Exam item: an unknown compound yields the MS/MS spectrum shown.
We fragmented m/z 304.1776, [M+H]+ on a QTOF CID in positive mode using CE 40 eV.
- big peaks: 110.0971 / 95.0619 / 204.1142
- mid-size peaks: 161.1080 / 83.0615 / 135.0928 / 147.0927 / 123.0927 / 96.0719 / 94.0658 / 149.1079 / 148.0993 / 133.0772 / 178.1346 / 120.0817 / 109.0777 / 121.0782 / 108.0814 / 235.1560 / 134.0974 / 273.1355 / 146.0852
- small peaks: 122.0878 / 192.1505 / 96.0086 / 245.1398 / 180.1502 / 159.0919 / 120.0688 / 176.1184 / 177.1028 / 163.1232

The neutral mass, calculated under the [M+H]+ assumption, is 304.1776 - 1.0073 = 303.1703 Da.
Within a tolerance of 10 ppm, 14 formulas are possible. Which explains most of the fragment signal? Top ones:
C12H22FN5O3 -1.1 ppm, 70%
C15H21N5O2 +2.6 ppm, 94%
C13H26N3O3P -2.8 ppm, 70%
C10H22ClN9 +5.5 ppm, 68%
C10H19F2N9 -9.3 ppm, 91%
Fragment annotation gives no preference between C15H21N5O2 and C10H19F2N9; C15H21N5O2 is the formula (+2.6 ppm, RDBE 8).
Going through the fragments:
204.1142 C11H14N3O+, loss of C4H8N2O
161.1080 C10H13N2+, loss of C5H9N3O2
147.0927 C9H11N2+, loss of C6H11N3O2
135.0928 C8H11N2+, loss of C7H11N3O2
123.0927 C7H11N2+, loss of C8H11N3O2
110.0971 C7H12N+, loss of C8H10N4O2
95.0619 C5H7N2+, loss of C10H15N3O2
94.0658 C6H8N+, loss of C9H14N4O2
83.0615 C4H7N2+, loss of C11H15N3O2
Cleaved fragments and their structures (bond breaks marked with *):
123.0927 *NCC1CCCN(C)C1*
110.0971 *CC1CCCN(C)C1*
95.0619 *C(*)c1cncn1C
94.0658 *C1CCCN(C)C1*
The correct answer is N-{[(2R,3S)-1-methyl-2-(1-methyl-1H-imidazol-5-yl)piperidin-3-yl]methyl}-1,2-oxazole-3-carboxamide, C15H21N5O2, SMILES CN1CCCC(CNC(=O)c2ccon2)C1c1cncn1C.
